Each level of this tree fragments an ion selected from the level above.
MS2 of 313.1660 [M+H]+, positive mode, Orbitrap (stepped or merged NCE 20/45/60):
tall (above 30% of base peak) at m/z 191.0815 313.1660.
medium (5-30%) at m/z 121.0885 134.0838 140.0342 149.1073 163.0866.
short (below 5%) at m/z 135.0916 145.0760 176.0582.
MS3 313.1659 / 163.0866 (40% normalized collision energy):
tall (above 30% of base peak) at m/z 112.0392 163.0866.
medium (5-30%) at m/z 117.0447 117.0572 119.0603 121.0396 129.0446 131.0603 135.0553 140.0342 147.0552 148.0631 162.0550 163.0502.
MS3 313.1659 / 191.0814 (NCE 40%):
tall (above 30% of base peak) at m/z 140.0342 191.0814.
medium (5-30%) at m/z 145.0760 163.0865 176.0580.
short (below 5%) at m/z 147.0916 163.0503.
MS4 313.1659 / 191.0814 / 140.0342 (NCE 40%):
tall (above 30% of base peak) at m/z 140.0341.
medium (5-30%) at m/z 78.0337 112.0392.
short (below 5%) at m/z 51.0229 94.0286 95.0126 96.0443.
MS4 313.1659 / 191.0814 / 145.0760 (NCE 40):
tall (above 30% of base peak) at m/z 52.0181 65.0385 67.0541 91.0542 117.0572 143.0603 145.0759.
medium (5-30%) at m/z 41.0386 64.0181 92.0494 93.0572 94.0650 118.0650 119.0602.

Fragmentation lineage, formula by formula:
C17H21N4O2+, minus C8H10N2O gives C9H11N2O+
C17H21N4O2+, minus C7H10N2 gives C10H11N2O2+, minus CH2O2 gives C9H9N2+
Formula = C17H20N4O2
Smiles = CCc1cc(N2CCN(c3ccc(C(=O)O)cn3)CC2)ccn1
